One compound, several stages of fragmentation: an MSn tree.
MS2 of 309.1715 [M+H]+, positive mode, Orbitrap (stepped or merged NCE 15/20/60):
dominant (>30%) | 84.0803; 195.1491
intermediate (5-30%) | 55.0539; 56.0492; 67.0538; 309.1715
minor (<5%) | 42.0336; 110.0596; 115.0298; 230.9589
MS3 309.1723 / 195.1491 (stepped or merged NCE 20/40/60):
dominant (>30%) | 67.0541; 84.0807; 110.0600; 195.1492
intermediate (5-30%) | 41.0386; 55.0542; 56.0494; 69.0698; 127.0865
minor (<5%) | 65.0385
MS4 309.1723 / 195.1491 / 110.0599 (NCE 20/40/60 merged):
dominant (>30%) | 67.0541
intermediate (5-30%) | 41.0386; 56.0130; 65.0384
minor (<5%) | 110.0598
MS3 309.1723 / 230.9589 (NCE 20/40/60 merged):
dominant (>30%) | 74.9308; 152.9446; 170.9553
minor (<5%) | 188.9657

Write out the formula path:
C15H22FN4O2+, minus C4H3FN2O gives C11H19N2O+, minus C5H11N gives C6H8NO+
FORMULA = C15H21FN4O2
SMILES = O=C(NC1CCCC1)N1CCC(Oc2ncc(F)cn2)CC1
